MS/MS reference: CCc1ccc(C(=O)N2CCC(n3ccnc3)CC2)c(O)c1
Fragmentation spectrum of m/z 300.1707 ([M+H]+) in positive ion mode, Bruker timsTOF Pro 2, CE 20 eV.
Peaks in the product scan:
**over 30%** 149.061 [C9H9O2+], 152.119 [C8H14N3+], 300.171 [C17H22N3O2+]
**5 to 30%** 69.045 [C3H5N2+], 84.081 [C5H10N+], 232.134 [C14H18NO2+]
**up to 5%** 217.098
CCS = 169.8
